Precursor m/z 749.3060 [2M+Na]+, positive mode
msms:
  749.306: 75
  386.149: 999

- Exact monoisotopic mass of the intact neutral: 363.1583
- Give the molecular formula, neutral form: C21H21N3O3
- Molecular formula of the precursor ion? C42H42N6NaO6+
- Fragmentation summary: 386.149 C21H21N3NaO3+
- Which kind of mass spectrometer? Bruker timsTOF Pro 2
- Energy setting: 20 eV
- CCS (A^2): 286.6
